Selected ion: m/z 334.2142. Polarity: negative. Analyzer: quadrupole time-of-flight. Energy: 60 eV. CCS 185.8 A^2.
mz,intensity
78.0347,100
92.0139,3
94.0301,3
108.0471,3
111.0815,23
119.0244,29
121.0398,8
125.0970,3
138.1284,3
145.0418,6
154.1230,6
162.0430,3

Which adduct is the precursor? [M-H]-. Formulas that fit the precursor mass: C18H29N3O3 (+1.7 ppm), C16H31F2N3S (+2.4 ppm), C16H34NO4P (-3.2 ppm), C18H29F4N (-6.4 ppm), C13H27F2N7O (-9.1 ppm); 16 CHNOPSFCl formulas within 10 ppm. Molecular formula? C18H29N3O3. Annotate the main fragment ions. 154.1230 C9H16NO-, 145.0418 C8H5N2O-, 125.0970 C8H13O-, 111.0815 C7H11O-, 78.0347 C5H4N-. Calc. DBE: 6. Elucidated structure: COc1cnccc1C(C)NC(=O)N(C)CC1(O)CCCCCC1.
